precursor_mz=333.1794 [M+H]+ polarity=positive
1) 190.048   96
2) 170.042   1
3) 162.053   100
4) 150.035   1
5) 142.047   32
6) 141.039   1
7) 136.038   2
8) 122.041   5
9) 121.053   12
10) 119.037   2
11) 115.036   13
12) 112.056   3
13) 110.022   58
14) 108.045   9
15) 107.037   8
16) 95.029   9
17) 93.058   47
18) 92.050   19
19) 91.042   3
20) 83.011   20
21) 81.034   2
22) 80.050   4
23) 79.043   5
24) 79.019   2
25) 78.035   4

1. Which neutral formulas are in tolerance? C16H23F3N2O2 (+2.9 ppm), C14H20N8O2 (+3.6 ppm), C13H24N4O6 (+7.6 ppm); 36 CHNOPSFCl formulas within 10 ppm
2. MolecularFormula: C16H23F3N2O2
3. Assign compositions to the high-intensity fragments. 190.048 C8H7F3NO+, 162.053 C7H7F3N+, 142.047 C7H6F2N+, 93.058 C6H7N+, 83.011 C2H2F3+
4. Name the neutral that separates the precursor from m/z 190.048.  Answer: C8H17NO
5. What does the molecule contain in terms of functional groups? secondary amine; pyridine; trifluoromethyl
6. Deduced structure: CC1(C)CC(NCc2ccc(OCC(F)(F)F)nc2)C(C)(C)O1
7. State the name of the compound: 2,2,5,5-tetramethyl-N-{[6-(2,2,2-trifluoroethoxy)pyridin-3-yl]methyl}oxolan-3-amine
8. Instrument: Bruker timsTOF Pro 2
9. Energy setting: 60 eV
10. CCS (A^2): 181.8
